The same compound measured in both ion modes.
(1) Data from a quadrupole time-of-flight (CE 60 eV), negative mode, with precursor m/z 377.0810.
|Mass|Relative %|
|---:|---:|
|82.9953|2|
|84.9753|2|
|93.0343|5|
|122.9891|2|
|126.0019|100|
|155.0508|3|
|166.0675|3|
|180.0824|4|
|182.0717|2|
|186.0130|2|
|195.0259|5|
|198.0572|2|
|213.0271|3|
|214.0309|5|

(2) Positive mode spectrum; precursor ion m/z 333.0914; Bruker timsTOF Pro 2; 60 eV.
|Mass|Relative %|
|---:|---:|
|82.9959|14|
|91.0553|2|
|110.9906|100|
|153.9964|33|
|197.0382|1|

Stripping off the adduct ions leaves 332.0828 from 377.0810 as [M+HCOO]-, 332.0841 from 333.0914 as [M+H]+.
Question: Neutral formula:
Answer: C16H16N2O4S
Question: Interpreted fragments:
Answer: from the [M+H]+ precursor, 153.9964 C6H4NO2S+, 110.9906 C5H3OS+, 82.9959 C4H3S+
Question: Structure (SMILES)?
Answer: NC(=O)c1ccc(C(=O)N2CCOc3ccccc3C2CO)s1
